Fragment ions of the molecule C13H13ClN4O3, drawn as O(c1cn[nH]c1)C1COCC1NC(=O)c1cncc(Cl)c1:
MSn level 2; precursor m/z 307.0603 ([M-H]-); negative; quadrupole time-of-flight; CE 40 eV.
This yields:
        m/z  norm. int.
-----------------------
    194.056           5
    155.001           2
    154.999           4
    111.997          11
    109.040           3
     85.011           5
     82.017         100
